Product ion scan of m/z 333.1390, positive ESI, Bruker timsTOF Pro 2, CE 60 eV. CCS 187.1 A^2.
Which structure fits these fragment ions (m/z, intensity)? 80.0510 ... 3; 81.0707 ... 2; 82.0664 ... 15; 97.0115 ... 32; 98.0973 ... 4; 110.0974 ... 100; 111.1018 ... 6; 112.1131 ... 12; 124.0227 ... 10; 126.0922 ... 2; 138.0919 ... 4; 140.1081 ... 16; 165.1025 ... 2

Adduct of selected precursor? [M+H]+
What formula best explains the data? C16H20N4O2S
What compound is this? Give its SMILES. c1nc(C2CC2)c(-c2nc(C3CN4CCCCC4CO3)no2)s1
